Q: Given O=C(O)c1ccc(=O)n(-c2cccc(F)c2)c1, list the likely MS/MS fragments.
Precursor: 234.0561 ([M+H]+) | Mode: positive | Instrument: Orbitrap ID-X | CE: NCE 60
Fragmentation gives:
strong (>30%): 51.0229 78.0337 113.0396 122.0400 133.0448 140.0342
medium (5-30%): 56.0495 66.0337 75.0229 95.0127 95.0291 96.0443 112.0393 115.0542 140.0491 141.0573 148.0557 160.0557 188.0507
